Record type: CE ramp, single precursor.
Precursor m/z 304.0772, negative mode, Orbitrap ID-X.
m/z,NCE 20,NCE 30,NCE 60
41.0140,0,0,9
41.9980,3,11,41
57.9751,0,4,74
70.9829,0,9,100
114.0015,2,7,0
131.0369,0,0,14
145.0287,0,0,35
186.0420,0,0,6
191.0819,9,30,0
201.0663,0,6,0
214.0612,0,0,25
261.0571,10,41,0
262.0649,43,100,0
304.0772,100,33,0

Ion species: [M-H]-. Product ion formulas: 262.0649 C12H12N3O2S-, 214.0612 C11H8N3O2-, 41.9980 CNO-. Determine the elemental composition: C14H15N3O3S. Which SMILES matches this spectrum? COc1ccc(Cc2n[nH]c(SCC(C)=O)nc2=O)cc1.
